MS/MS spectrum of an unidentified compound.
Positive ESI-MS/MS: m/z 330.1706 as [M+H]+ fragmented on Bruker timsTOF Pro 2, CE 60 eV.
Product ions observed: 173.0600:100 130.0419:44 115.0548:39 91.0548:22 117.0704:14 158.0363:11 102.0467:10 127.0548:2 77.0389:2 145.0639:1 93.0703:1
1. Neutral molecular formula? C19H23NO4
2. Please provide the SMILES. CCc1ccc2occ(C(=O)NC3CC(O)C34CCOCC4)c2c1
3. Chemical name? 5-ethyl-N-[(1R,3R)-3-hydroxy-7-oxaspiro[3.5]nonan-1-yl]-1-benzofuran-3-carboxamide
